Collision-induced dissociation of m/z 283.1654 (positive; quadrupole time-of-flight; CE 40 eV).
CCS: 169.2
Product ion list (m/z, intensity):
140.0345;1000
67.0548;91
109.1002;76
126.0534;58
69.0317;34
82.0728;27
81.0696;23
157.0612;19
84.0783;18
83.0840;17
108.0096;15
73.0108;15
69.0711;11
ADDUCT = [M+H]+
FORMULA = C14H22N2O4
SMILES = COCc1cc(C(=O)NCC(O)C2CCCCC2)no1
NAME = N-(2-cyclohexyl-2-hydroxyethyl)-5-(methoxymethyl)-1,2-oxazole-3-carboxamide
